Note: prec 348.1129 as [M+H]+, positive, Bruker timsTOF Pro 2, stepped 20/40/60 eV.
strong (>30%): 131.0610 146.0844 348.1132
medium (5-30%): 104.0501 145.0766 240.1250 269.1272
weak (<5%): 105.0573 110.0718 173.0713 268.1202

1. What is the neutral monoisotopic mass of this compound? 347.1052
2. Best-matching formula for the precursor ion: C15H18N5O3S+
3. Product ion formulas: 269.1272 C14H15N5O+, 240.1250 C13H14N5+, 146.0844 C9H10N2+, 145.0766 C9H9N2+, 131.0610 C8H7N2+
4. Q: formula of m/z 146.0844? C9H10N2+
5. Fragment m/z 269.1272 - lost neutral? CH3O2S
6. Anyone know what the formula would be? C15H17N5O3S
7. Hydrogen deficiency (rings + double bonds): 10
8. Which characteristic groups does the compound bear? amide, benzene ring, imidazole, pyrazole
9. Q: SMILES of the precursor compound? Cn1cc(NC(=O)Cn2c(CS(C)(=O)=O)nc3ccccc32)cn1
10. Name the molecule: 2-[2-(methanesulfonylmethyl)-1H-1,3-benzodiazol-1-yl]-N-(1-methyl-1H-pyrazol-4-yl)acetamide
